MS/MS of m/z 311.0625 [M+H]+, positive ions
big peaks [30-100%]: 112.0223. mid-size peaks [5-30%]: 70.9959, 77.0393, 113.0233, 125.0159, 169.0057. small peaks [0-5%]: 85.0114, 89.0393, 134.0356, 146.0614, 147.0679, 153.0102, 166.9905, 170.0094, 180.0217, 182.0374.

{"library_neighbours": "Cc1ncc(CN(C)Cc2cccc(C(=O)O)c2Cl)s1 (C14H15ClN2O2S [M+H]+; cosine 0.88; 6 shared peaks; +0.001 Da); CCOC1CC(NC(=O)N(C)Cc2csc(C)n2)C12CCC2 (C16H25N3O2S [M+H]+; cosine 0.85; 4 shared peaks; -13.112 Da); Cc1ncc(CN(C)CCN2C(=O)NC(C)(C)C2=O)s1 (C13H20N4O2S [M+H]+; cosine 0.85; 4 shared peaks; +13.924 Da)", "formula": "C14H15ClN2O2S", "rdbe": "8", "smiles": "Cc1ncc(CN(C)Cc2c(Cl)cccc2C(=O)O)s1", "instrument": "Bruker timsTOF Pro 2", "collision_energy": "60 eV", "ccs": "164.9"}
